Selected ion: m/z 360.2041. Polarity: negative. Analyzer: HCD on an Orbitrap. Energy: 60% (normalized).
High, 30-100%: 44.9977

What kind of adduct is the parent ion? [M+HCOO]-
Predicted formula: C17H25N5O
Detected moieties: amide, pyrazole
Give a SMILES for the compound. N(C(=O)Cc1c(C)n[nH]c1C)C1CCCc2cnn(C(C)C)c21
Q: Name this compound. 2-(3,5-dimethyl-1H-pyrazol-4-yl)-N-[1-(propan-2-yl)-4,5,6,7-tetrahydro-1H-indazol-7-yl]acetamide
